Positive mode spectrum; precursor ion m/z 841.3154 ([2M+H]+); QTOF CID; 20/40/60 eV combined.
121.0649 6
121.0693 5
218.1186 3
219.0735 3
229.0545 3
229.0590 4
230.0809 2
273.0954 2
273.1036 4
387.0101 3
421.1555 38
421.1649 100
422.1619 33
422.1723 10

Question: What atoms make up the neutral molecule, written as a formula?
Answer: C19H19F3N6O2
Question: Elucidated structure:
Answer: Cc1ccc(OCC(=O)N2CCN(c3cc(C(F)(F)F)nc4ncnn34)CC2)cc1
